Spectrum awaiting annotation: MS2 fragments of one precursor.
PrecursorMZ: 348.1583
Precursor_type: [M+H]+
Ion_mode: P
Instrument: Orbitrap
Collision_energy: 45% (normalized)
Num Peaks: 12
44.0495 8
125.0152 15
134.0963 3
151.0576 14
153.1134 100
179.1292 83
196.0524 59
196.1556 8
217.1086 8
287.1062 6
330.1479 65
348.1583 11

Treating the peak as [M+H]+ leaves a neutral of 348.1583 - 1.0073 = 347.1510 Da.
29 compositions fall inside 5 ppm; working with C17H22ClN5O (-0.8 ppm; RDBE 9).
Top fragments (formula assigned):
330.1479 C17H21ClN5+, loss of water (H2O)
196.0524 C10H11ClNO+, loss of C7H12N4
179.1292 C9H15N4+, loss of C8H8ClNO
153.1134 C7H13N4+, loss of C10H10ClNO
125.0152 C7H6Cl+, loss of C10H17N5O; chlorobenzyl
Q: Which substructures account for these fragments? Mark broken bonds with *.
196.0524 *CCNC(=O)Cc1ccc(Cl)cc1
179.1292 *CCNc1nc(C)cc(N(C)C)n1
153.1134 *Nc1nc(C)cc(N(C)C)n1
125.0152 *Cc1ccc(Cl)cc1
Answer: C17H22ClN5O, Cc1cc(N(C)C)nc(NCCNC(=O)Cc2ccc(Cl)cc2)n1
